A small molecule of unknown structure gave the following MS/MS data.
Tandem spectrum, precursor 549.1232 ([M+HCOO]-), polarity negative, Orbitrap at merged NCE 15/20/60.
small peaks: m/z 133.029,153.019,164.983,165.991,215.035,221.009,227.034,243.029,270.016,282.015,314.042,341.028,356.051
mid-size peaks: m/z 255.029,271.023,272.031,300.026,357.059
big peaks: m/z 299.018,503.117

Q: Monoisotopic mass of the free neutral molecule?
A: 504.1268
Q: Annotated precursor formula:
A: C25H25O14-
Q: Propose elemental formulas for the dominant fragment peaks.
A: 503.117 C24H23O12-; 357.059 C18H13O8-; 300.026 C15H8O7-; 299.018 C15H7O7-; 271.023 C14H7O6-
Q: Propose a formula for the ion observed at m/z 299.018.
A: C15H7O7-
Q: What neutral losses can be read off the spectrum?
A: CH2O2 (formic acid from the adduct) to 503.117
Q: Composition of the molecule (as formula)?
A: C24H24O12
Q: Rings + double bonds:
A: 13
Q: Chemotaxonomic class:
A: Flavonoid glycosides
Q: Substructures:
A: ester, phenol, alcohol, methoxy, glycoside, benzene ring
Q: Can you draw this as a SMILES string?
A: C1(O)C(Oc2c(-c3ccc(O)cc3)oc3c(OC(C)=O)c(OC)cc(O)c3c2=O)OC(C)C(O)C1O
